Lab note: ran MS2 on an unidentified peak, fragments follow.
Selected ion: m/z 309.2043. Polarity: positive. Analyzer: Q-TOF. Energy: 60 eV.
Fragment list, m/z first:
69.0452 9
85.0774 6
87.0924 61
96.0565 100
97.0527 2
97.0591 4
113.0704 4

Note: [M+H]+ assumed; M = 309.2043 - 1.0073 = 308.1970 Da.
Accurate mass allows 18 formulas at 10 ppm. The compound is C14H24N6O2 (+3.1 ppm, 6 rings plus double bonds).
Which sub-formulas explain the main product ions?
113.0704 C5H9N2O+, loss of C9H16N4O
96.0565 C4H6N3+, loss of C10H19N3O2
87.0924 C4H11N2+, loss of C10H14N4O2
85.0774 C4H9N2+, loss of C10H16N4O2
69.0452 C3H5N2+, loss of C11H20N4O2
Substructure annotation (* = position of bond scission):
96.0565 *Cc1ncn(C)n1
87.0924 *N1CCN(*)CC1
85.0774 *N1CCN(*)CC1
This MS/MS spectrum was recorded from Cn1cnc(CNC(=O)N2CCN(C(=O)C(C)(C)C)CC2)n1, which has the formula C14H24N6O2.
